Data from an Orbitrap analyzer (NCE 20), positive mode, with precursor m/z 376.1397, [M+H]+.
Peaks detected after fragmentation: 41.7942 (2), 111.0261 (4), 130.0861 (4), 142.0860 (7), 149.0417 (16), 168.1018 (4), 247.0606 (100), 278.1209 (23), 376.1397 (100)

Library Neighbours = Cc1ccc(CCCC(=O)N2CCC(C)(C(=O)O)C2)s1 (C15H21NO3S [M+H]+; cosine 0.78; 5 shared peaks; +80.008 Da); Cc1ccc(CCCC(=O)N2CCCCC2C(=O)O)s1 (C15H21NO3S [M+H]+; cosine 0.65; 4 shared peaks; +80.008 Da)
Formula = C20H25NO2S2
Rdbe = 9
Groups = carboxylic acid; tertiary amine; piperidine; thiophene
Smiles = Cc1ccsc1C(=CCCN1CCCC(C(=O)O)C1)c1sccc1C
Name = tiagabine
